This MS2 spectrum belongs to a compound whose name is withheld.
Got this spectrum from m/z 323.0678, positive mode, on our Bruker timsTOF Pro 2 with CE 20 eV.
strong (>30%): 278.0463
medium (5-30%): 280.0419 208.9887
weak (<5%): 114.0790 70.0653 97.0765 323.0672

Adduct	[M+H]+
Neutral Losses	CH3NO (formamide (or NH3 + CO)) to 278.0463
Formula	C12H13F3N2O3S
Smiles	C=CCN(CC(N)=O)S(=O)(=O)c1cccc(C(F)(F)F)c1
